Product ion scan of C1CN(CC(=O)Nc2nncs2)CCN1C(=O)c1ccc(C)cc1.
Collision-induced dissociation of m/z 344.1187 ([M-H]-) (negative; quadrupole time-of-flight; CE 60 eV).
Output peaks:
≤ 5 %: 96.0439 [C5H6NO-] 91.0548 [C7H7-]. 5–30 %: 165.0792 160.0764 [C10H10NO-] 138.0666 [C6H8N3O-] 133.0651 [C9H9O-] 110.0360 82.0170. > 30 %: 285.1355 124.0521 82.0299 [C4H4NO-] 68.0019 [C2N2O-].
CCS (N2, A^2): 190.1
